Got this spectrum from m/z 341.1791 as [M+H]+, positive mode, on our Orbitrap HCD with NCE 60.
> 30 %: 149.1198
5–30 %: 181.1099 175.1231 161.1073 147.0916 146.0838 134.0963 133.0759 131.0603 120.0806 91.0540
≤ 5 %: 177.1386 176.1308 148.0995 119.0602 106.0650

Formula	C19H24N4S
Smiles	CCN(CC)c1ccc(C=NNC(=S)NCc2ccccc2)cc1
Name	4-(diethylamino)benzaldehyde N-benzylthiosemicarbazone
